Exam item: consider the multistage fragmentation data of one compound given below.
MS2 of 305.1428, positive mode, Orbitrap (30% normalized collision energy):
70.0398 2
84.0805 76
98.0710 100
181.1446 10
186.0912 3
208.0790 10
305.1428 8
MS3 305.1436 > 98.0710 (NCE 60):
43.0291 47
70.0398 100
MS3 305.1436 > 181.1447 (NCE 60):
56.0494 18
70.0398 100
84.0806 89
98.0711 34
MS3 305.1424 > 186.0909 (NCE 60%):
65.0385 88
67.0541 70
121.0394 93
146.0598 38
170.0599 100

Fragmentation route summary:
C15H21N4OS+ -(C11H13NOS)-> C4H8N3+
C15H21N4OS+ -(C6H4OS)-> C9H17N4+
{"adduct": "[M+H]+", "formula": "C15H20N4OS", "name": "1-[2-(4-ETHYL-4H-1,2,4-TRIAZOL-3-YL)PIPERIDIN-1-YL]-2-(THIOPHEN-3-YL)ETHAN-1-ONE", "smiles": "CCn1cnnc1C1CCCCN1C(=O)Cc1ccsc1"}
